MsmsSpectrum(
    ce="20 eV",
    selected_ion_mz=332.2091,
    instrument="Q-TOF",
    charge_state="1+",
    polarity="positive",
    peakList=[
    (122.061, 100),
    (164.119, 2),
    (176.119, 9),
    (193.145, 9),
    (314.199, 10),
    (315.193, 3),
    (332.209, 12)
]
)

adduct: [M+H]+
neutral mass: 331.2008
precursor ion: C17H26N5O2+
fragments: 314.199 C17H24N5O+; 193.145 C10H17N4+; 176.119 C10H14N3+; 122.061 C7H8NO+
neutral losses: H2O (water) to 314.199
formula: C17H25N5O2
rdbe: 8
groups: amide, alcohol
smiles: Cc1c(C(=O)NCC2CC(c3nnc(CC)[nH]3)CC2O)ccn1C
